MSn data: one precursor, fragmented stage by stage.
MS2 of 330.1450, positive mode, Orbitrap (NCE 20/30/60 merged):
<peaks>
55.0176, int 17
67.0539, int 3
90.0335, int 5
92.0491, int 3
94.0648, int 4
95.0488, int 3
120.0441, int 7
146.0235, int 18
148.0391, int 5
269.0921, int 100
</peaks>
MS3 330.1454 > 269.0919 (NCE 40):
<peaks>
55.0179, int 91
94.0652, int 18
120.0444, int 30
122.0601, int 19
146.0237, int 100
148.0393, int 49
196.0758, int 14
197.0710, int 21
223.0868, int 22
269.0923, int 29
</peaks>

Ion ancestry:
C17H20N3O4+ -(C2H7NO)-> C15H13N2O3+
Which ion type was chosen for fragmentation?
[M+H]+
So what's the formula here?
C17H19N3O4
Structure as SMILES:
CON(C)C(=O)c1ccccc1NC(=O)c1noc2c1CCCC2
